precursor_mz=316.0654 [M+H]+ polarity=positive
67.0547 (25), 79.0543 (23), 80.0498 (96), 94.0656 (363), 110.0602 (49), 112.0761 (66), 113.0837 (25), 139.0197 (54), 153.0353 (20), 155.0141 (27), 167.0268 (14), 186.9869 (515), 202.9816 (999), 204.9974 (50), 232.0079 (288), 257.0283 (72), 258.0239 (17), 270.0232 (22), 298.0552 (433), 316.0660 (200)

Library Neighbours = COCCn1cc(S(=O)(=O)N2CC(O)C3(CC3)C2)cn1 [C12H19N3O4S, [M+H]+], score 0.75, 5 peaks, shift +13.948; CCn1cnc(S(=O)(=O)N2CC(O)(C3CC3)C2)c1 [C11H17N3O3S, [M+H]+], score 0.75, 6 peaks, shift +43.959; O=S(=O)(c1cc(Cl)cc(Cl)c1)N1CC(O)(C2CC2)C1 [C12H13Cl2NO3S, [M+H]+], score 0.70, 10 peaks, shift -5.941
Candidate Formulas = C12H12F2N3O3P (-1.0 ppm), C9H10F5N5S (+1.3 ppm), C13H14FNO5S (+1.4 ppm), C15H16Cl2FNO (-3.7 ppm), C13H9N5O5 (-7.1 ppm); 62 CHNOPSFCl formulas within 10 ppm
Formula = C13H14FNO5S
Precursor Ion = C13H15FNO5S+
Smiles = C1N(S(=O)(=O)c2ccc(C(=O)O)cc2F)CC1(O)C1CC1
Instrument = Bruker timsTOF Pro 2
Collision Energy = 20 eV
Ccs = 167.7
